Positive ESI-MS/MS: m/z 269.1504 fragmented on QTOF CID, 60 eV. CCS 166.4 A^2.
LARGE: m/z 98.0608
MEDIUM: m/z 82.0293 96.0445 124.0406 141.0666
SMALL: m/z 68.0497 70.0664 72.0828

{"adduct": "[M+H]+", "formula": "C13H20N2O4", "precursor_ion": "C13H21N2O4+", "groups": "ester, amide, methoxy", "smiles": "CCC(C)(CC(=O)OC)NC(=O)c1oc(C)nc1C"}
